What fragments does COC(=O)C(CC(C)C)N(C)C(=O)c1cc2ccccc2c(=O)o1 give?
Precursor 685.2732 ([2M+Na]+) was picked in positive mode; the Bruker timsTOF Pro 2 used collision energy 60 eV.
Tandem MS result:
<peaks>
173.024 ... 2.2;
216.137 ... 2.2;
272.130 ... 36.2;
354.132 ... 100.0
</peaks>
